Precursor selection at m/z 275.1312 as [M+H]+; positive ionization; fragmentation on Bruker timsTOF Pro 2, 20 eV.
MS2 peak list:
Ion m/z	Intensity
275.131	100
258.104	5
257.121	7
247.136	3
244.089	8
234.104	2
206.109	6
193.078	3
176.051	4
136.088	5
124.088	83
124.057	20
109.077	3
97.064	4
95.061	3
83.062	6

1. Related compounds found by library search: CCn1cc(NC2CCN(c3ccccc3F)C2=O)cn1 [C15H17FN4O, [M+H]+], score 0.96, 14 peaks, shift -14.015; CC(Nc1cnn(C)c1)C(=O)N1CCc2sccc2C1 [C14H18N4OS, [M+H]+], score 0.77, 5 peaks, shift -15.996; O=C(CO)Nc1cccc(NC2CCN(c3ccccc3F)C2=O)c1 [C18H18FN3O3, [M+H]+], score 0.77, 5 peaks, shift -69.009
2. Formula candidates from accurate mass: C16H19ClN2 (+0.9 ppm), C14H15FN4O (+3.4 ppm), C15H24Cl2 (-5.8 ppm); 21 CHNOPSFCl formulas within 10 ppm
3. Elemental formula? C14H15FN4O
4. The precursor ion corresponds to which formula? C14H16FN4O+
5. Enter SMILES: c1c(NC2CCN(c3ccccc3F)C2=O)cnn1C
6. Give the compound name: 1-(2-fluorophenyl)-3-[(1-methyl-1H-pyrazol-4-yl)amino]pyrrolidin-2-one
